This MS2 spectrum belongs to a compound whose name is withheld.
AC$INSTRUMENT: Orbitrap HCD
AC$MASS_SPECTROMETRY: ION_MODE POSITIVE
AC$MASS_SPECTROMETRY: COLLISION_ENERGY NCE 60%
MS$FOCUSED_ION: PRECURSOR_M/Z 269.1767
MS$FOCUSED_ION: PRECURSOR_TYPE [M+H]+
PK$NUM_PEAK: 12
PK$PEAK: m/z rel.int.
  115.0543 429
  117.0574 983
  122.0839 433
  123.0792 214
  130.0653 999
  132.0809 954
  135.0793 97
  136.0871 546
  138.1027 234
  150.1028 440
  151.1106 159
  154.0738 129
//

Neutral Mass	268.1688
Precursor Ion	C16H21N4+
Fragments	150.1028 C8H12N3+, 138.1027 C7H12N3+, 136.0871 C7H10N3+, 132.0809 C9H10N+, 130.0653 C9H8N+, 122.0839 C7H10N2+, 117.0574 C8H7N+, 115.0543 C9H7+
Formula	C16H20N4
Rdbe	9
Smiles	CC(C)c1cc(N2CCCC2c2cccnc2)ncn1
